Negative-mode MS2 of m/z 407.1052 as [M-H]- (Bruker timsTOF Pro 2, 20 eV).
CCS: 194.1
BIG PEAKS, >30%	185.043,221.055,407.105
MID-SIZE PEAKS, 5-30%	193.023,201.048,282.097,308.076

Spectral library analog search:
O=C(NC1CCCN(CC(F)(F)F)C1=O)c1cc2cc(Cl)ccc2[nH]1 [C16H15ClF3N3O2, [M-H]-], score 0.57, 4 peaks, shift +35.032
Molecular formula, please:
C20H19F3N2O2S
What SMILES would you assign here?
O=C(NCC(F)(F)F)C1CCCN1C(=O)c1cc2c(s1)-c1ccccc1CC2
